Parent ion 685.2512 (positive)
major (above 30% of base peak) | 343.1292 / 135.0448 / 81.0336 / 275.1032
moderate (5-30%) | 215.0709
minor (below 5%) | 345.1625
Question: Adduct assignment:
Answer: [2M+H]+
Question: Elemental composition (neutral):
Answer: C18H18N2O5
Question: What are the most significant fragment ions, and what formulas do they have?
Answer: 343.1292 C18H19N2O5+; 275.1032 C14H15N2O4+; 215.0709 C13H11O3+; 135.0448 C8H7O2+; 81.0336 C5H5O+
Question: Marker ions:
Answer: 135.0448 = methylenedioxybenzyl or methoxybenzoyl
Question: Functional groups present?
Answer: amide; lactam; benzene ring; furan
Question: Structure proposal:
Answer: O=C(NCc1ccc2c(c1)OCO2)C1CC(=O)N(Cc2ccco2)C1
Question: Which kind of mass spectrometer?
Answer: Bruker timsTOF Pro 2
Question: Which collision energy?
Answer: 20/40/60 eV combined
Question: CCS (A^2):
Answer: 249.1
